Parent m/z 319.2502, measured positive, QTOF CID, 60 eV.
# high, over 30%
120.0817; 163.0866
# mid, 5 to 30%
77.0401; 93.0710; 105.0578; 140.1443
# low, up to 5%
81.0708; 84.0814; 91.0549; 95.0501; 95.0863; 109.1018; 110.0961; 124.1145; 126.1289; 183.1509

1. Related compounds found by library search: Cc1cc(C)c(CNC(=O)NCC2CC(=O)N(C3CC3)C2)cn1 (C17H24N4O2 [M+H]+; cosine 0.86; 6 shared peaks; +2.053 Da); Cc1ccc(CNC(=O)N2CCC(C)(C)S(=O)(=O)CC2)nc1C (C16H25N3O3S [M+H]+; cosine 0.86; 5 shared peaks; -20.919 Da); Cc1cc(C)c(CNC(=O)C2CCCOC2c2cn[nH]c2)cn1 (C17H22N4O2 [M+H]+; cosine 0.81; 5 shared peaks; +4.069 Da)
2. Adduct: [M+H]+
3. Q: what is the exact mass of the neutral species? 318.2420
4. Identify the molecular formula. C18H30N4O
5. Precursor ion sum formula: C18H31N4O+
6. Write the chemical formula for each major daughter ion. 163.0866 C9H11N2O+, 120.0817 C8H10N+, 93.0710 C7H9+
7. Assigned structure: Cc1cc(C)c(CNC(=O)NCC2N(C)CCCC2(C)C)cn1
